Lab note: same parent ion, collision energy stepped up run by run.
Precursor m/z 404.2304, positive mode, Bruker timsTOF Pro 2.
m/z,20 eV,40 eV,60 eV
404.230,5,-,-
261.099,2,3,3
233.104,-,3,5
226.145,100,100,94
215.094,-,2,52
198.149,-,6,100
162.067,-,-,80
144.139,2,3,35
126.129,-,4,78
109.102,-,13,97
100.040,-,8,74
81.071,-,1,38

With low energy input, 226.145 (C12H20NO3+) is the prominent product ion; with high energy input, 198.149 (C11H20NO2+) is.
Question: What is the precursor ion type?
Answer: [M+H]+
Question: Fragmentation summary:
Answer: 226.145 C12H20NO3+, 215.094 C11H11N4O+, 198.149 C11H20NO2+, 162.067 C8H8N3O+, 144.139 C8H18NO+, 126.129 C8H16N+, 109.102 C8H13+, 100.040 C4H6NO2+
Question: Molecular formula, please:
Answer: C20H29N5O4
Question: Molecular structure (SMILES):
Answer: CCCC1(CO)CCN(C(=O)CCC(=O)Nc2ccc3c(n2)n(C)c(=O)n3C)C1
